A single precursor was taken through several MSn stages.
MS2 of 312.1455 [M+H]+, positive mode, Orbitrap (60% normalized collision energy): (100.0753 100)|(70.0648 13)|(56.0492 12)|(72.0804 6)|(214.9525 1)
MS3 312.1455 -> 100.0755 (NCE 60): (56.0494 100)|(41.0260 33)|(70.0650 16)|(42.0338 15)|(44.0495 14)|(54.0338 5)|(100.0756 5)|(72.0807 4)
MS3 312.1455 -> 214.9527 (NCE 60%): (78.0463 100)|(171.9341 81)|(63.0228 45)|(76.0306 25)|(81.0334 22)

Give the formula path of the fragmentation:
C16H18N5O2+ -(C11H8N4O)-> C5H10NO+
Question: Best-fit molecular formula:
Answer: C16H17N5O2
Question: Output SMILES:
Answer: N#Cc1cnn(-c2ccccc2)c1NC(=O)CN1CCOCC1
